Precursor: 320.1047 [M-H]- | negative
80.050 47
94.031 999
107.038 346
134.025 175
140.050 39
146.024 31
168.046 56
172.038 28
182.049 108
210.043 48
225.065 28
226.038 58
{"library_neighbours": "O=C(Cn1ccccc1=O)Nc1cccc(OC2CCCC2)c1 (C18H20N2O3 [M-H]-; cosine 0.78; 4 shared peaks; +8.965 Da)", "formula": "C18H15N3O3", "precursor_ion": "C18H14N3O3-", "fragments": "182.049 C11H6N2O-; 168.046 C11H6NO-; 134.025 C7H4NO2-; 107.038 C6H5NO-; 94.031 C5H4NO-", "rdbe": "13", "smiles": "O=c1ccc(C(=O)Nc2cccc(Oc3ccncc3)c2)cn1C", "instrument": "Bruker timsTOF Pro 2", "collision_energy": "60 eV", "ccs": "183.7"}
